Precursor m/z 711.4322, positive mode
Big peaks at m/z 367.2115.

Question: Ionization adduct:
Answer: [2M+Na]+
Question: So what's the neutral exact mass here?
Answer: 344.2212
Question: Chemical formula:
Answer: C19H28N4O2
Question: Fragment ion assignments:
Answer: 367.2115 C19H28N4NaO2+
Question: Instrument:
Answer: Bruker timsTOF Pro 2
Question: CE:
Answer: 60 eV
Question: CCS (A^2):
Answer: 262.6
